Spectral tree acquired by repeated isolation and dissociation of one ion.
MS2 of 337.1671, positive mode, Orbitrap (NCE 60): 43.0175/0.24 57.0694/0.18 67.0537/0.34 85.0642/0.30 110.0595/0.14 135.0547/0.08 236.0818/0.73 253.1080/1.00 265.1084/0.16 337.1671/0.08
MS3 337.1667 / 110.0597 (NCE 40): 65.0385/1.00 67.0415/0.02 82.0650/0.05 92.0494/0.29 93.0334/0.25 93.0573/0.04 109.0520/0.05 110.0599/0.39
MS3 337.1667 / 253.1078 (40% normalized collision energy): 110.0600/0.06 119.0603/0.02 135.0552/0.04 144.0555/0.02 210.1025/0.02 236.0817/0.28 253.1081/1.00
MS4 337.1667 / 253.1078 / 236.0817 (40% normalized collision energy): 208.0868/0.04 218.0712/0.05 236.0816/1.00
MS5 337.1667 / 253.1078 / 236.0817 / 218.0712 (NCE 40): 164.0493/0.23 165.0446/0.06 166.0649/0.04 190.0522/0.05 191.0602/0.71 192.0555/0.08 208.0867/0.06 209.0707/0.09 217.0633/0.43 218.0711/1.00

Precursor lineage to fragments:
C19H21N4O2+, minus C13H13N3O gives C6H8NO+
C19H21N4O2+, minus C5H8O gives C14H13N4O+, minus H3N gives C14H10N3O+, minus H2O gives C14H8N3+
Q: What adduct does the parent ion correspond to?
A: [M+H]+
Q: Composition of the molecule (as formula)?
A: C19H20N4O2
Q: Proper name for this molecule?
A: GNF-Pf-2034
Q: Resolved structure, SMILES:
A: Oc1cccc(Nc2nc(NCC3CCCO3)c3ccccc3n2)c1
